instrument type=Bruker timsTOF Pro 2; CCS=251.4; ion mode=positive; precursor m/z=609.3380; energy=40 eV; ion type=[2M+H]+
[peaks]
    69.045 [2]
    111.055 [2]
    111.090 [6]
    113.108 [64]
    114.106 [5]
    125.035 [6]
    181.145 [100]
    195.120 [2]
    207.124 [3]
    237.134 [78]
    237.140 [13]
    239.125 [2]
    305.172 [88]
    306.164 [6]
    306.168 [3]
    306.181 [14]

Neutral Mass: 304.1648
Formula: C14H20N6O2
Smiles: CCN1CCN(C(=O)Nc2cc(C)on2)CC1c1ncc[nH]1
Name: 4-ethyl-3-(1H-imidazol-2-yl)-N-(5-methyl-1,2-oxazol-3-yl)piperazine-1-carboxamide
